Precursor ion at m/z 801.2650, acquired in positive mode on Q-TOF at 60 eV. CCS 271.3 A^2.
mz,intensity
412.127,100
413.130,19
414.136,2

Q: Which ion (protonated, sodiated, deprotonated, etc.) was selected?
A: [2M+Na]+
Q: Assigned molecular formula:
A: C22H19N3O4
Q: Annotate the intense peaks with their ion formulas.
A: 412.127 C22H19N3NaO4+
